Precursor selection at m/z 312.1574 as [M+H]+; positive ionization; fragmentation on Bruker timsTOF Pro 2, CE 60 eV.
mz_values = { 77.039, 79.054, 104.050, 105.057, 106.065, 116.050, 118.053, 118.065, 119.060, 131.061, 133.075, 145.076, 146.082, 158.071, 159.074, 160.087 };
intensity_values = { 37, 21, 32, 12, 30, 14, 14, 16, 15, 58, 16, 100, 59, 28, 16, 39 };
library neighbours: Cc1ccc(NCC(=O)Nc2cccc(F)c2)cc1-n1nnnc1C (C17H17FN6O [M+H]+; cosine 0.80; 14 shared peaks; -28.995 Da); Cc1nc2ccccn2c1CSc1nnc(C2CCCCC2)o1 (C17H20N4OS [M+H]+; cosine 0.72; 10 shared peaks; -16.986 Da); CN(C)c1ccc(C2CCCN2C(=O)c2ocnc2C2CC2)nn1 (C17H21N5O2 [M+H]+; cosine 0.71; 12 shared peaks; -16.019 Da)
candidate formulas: C15H17N7O (+2.1 ppm), C12H27ClN3O2P (-9.1 ppm), C9H22ClN7O3 (+9.2 ppm); 31 CHNOPSFCl formulas within 10 ppm
formula: C15H17N7O
smiles: Cc1ccc(NCc2noc(C3CC3)n2)cc1-n1nnnc1C
